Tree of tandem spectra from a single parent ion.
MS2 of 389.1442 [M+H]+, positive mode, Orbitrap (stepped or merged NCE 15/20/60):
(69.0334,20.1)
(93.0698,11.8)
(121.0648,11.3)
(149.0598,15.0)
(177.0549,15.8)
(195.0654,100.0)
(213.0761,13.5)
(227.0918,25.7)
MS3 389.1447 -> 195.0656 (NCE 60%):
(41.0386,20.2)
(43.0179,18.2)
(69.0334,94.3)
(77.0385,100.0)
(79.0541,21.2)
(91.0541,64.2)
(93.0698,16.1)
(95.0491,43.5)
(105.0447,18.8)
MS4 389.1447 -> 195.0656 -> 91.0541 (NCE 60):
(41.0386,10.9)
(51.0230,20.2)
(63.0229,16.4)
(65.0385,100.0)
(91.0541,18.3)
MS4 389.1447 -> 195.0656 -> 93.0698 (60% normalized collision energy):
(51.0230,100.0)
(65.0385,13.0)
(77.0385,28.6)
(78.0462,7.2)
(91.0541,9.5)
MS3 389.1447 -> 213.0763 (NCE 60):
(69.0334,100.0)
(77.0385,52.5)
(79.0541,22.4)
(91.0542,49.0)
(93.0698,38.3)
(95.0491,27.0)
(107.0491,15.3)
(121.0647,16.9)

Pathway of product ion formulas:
C17H25O10+ -(C7H14O6)-> C10H11O4+ -(C3H4O4)-> C7H7+
C17H25O10+ -(C7H14O6)-> C10H11O4+ -(C3H2O4)-> C7H9+
C17H25O10+ -(C7H12O5)-> C10H13O5+
- Which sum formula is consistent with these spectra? C17H24O10
- Class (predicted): Prenol lipids / Terpene glycosides
- Predicted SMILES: COC(=O)C1=COC(OC2OC(CO)C(O)C(O)C2O)C2C(C)CC(=O)C12
- Name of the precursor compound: Verbenalin
